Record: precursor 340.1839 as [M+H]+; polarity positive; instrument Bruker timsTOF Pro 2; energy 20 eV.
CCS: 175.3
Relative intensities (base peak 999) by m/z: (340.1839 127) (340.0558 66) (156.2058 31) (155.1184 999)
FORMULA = C17H23F2N3O2
FRAGMENTS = 155.1184 C8H15N2O+
GROUPS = amide, secondary amine, tertiary amine, benzene ring, piperazine, aryl fluoride
SMILES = c1cc(CN(C)C(=O)C2(N3CCNCC3)CCOC2)c(F)cc1F
